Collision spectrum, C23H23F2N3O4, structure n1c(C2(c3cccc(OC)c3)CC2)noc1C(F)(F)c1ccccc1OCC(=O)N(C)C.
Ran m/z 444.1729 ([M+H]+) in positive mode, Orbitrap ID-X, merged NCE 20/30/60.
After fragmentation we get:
{"mz": [58.0650, 72.0440, 86.0597, 91.0540, 148.0754, 150.0713, 166.0663, 210.0924, 215.0815, 228.0829, 236.0718, 251.0827, 306.1129, 331.1079, 376.1658, 424.1673],
 "h": [75, 59, 19, 22, 10, 10, 83, 12, 13, 9, 14, 100, 11, 11, 14, 10],
 "annotation": ["C3H8N+", "C3H6NO+", "C4H8NO+", "C7H7+", "C9H10NO+", "", "", "C11H13FNO2+", "C12H11N2O2+", "C11H12F2NO2+", "", "", "", "C20H15N2O3+", "C22H22N3O3+", "C23H23FN3O4+"]}
